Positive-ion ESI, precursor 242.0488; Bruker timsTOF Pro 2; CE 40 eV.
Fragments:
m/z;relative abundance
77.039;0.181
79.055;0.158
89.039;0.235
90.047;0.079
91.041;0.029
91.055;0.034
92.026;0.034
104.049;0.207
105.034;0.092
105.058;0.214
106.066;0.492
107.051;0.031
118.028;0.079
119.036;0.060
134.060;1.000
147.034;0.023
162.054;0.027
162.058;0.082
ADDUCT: [M+H-CH3OH]+
FORMULA: C11H15NO5S
SMILES: COC(=O)c1cc(CNS(C)(=O)=O)ccc1OC
